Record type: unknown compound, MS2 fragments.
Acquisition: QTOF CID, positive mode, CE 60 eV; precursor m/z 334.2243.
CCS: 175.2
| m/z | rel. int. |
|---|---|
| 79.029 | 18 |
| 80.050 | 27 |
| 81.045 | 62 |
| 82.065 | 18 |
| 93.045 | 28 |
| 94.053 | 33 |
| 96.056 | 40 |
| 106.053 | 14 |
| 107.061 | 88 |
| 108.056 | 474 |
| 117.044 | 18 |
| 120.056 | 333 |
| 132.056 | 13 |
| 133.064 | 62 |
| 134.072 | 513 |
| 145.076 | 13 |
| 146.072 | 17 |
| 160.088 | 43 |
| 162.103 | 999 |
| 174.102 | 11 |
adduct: [M+H]+
formula: C17H27N5O2
groups: amide, tertiary amine, piperidine, morpholine
smiles: CN(CCC(=O)N1CCOCC1)C1CCCN(c2cccnn2)C1
